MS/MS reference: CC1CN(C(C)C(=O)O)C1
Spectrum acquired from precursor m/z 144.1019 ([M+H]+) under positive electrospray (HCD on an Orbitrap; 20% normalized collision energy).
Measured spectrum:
- dominant, over 30%: 98.0961 [C6H12N+], 144.1015 [C7H14NO2+]
- intermediate, 5 to 30%: 56.0492 [C3H6N+], 74.0597 [C3H8NO+], 102.0546 [C4H8NO2+]
- minor, up to 5%: 44.0493 [C2H6N+], 55.0540 [C4H7+]
